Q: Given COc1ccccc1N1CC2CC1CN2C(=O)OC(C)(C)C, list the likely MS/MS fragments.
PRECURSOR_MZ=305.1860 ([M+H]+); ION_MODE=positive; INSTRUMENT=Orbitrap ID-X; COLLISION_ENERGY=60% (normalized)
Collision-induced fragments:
strong (>30%): 82.0649 80.0492
medium (5-30%): 188.1069 123.0676 173.0835 136.0755 134.0598 55.0541 162.0913 67.0414 56.0493
weak (<5%): 121.0519 205.1335 57.0697 160.0755 147.0676 130.0651 124.0755 108.0442 126.0548
